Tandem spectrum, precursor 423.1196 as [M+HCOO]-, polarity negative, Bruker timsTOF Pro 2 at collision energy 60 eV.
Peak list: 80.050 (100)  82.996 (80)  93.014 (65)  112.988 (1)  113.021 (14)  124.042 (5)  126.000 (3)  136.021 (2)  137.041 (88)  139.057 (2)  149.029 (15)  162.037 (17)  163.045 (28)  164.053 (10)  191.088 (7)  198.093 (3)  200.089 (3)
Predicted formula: C19H20F2N2O2S
Substructure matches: amide, benzene ring, piperidine, thiophene, aryl fluoride
Assigned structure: CC(NC(=O)C1CCCN(C(=O)c2cccs2)C1)c1ccc(F)cc1F
